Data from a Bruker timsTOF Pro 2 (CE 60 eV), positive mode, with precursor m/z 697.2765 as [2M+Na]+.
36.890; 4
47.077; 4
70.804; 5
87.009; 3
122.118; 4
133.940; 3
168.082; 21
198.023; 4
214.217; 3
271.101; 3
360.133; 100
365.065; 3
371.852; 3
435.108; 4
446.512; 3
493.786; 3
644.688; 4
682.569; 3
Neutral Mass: 337.1426
Formula: C19H19N3O3
Fragments: 168.082 C12H10N+
Smiles: O=C(CCN1C(=O)CCC1=O)NC(c1ccccc1)c1ccccn1
